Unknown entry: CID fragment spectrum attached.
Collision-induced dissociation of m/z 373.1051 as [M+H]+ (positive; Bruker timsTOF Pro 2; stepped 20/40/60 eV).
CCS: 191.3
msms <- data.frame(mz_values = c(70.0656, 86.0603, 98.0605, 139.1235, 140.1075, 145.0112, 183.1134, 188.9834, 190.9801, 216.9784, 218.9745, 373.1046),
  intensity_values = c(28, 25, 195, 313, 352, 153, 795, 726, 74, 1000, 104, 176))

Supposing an [M+H]+ ion, M works out to 373.1051 - 1.0073 = 372.0978 Da.
145 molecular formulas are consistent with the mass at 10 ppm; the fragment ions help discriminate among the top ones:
C16H21FN2O3S2 +0.2 ppm, 71%
C15H17FN2O8 +2.5 ppm, 91%
C19H20N2O2S2 +3.2 ppm, 95%
Scoring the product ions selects C19H20N2O2S2 (mass error +3.2 ppm, RDBE 11).
Peak-by-peak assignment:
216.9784 C11H5OS2+, loss of C8H16N2O
188.9834 C10H5S2+, loss of C9H16N2O2
183.1134 C9H15N2O2+, loss of C10H6S2
140.1075 C8H14NO+, loss of C11H7NOS2
139.1235 C8H15N2+, loss of C11H6O2S2
98.0605 C5H8NO+, loss of C14H13NOS2
Verdict: CC(CNC(=O)c1cc2sc3ccccc3c2s1)CN1CCCC1=O (formula C19H20N2O2S2).
Spatial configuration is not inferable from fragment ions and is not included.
